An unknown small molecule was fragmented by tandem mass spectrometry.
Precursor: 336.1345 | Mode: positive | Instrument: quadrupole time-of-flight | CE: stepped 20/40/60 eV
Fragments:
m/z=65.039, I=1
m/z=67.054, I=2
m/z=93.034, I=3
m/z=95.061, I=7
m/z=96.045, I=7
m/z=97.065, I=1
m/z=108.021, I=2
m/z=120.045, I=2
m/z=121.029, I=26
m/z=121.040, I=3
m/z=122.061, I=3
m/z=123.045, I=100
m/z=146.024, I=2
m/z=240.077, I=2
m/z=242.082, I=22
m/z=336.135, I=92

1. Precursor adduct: [M+H]+
2. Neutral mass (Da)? 335.1270
3. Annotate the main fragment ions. 242.082 C14H12NO3+; 123.045 C7H7O2+; 121.029 C7H5O2+; 96.045 C5H6NO+; 95.061 C5H7N2+
4. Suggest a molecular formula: C19H17N3O3
5. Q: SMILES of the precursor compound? O=C(Nc1cccnc1)c1ccc(NC(=O)c2ccc(CC)o2)cc1
